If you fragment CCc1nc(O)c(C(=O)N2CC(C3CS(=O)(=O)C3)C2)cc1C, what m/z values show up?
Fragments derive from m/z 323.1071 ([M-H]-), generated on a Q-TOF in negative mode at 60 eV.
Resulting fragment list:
**s, > 30 %** 63.963, 108.046, 136.078
**m, 5–30 %** 134.061, 135.069, 161.073
**w, ≤ 5 %** 119.037, 121.054, 133.040, 146.049, 175.052, 176.060, 191.083, 191.086
CCS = 180.9
